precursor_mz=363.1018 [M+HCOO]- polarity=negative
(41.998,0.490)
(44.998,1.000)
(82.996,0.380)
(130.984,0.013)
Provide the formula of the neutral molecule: C16H18N2O3S
Ion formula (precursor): C17H19N2O5S-
Do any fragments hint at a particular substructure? 41.998 = cyanate
Groups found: amide; methoxy; benzene ring; thiophene
Output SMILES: O=C(NCCNC(=O)c1cccs1)c1cccc(C)c1OC
State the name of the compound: N-(2-{[(2-methoxy-3-methylphenyl)carbonyl]amino}ethyl)thiophene-2-carboxamide
MS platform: Orbitrap ID-X
Energy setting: NCE 60
